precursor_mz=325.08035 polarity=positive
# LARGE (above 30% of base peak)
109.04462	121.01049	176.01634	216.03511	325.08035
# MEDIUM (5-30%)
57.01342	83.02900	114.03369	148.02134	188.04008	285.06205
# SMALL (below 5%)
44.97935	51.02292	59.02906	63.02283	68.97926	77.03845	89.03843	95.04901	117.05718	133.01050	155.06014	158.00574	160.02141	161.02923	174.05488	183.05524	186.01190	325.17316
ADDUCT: [M+H]+
NEUTRAL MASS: 324.0733
FORMULA: C18H13FN2OS
FRAGMENTS: 285.06205 C16H12FNOS+; 216.03511 C11H8N2OS+; 188.04008 C10H8N2S+; 176.01634 C9H6NOS+; 158.00574 C9H4NS+; 148.02134 C8H6NS+; 114.03369 C8H4N+; 109.04462 C7H6F+
DIAGNOSTIC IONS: 109.04462 = fluorobenzyl; 77.03845 = phenyl
SMILES: N#CCSc1nccc2c(OCc3ccc(F)cc3)cccc12
INSTRUMENT: Orbitrap ID-X, MSn scans merged into one pseudo-MS2
COLLISION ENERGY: stepped or merged NCE 20/30/40/45/60
